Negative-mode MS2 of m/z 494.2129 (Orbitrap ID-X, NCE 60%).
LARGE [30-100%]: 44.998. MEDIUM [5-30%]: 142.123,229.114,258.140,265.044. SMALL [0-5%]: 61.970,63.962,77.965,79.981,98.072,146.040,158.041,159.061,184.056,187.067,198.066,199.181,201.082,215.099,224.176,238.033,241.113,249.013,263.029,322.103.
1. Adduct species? [M+HCOO]-
2. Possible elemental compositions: C23H32FN3O3S (-0.3 ppm), C17H31F4N3O6 (-0.4 ppm), C18H33ClFN7OS (+1.6 ppm), C17H35Cl2F2N5O2 (+2.5 ppm); 70 CHNOPSFCl formulas within 5 ppm
3. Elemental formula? C23H32FN3O3S
4. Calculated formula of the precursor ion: C24H33FN3O5S-
5. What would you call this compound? 1-{4-[5-(4-FLUOROPHENYL)-4-METHYL-1,1-DIOXIDO-3-ISOTHIAZOLYL]-1,4-DIAZEPAN-1-YL}-2-PROPYL-1-PENTANONE
6. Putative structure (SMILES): CCCC(CCC)C(=O)N1CCCN(C2=NS(=O)(=O)C(c3ccc(F)cc3)=C2C)CC1
